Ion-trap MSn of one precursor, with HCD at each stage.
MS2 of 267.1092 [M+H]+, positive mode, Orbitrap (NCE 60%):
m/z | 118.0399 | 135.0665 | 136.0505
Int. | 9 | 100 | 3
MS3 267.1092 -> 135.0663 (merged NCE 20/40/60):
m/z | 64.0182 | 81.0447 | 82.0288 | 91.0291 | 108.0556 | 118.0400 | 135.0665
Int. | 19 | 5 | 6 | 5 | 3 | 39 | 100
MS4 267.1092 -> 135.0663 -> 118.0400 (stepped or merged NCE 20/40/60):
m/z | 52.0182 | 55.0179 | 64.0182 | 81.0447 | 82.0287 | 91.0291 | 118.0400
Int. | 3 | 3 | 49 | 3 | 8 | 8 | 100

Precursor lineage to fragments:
C11H15N4O4+ -(C5H8O4)-> C6H7N4+ -(H3N)-> C6H4N3+
FORMULA: C11H14N4O4
CLASS: Nucleosides, nucleotides, and analogues > Pyrrolopyrimidine nucleosides and nucleotides
SMILES: Nc1ncnc2c1ccn2C1OC(CO)C(O)C1O
NAME: tubercidin
REPORTED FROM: Streptomyces tubercidicus, Plectonema radiosum, Hassallia byssoidea, Streptomyces sparsogenes
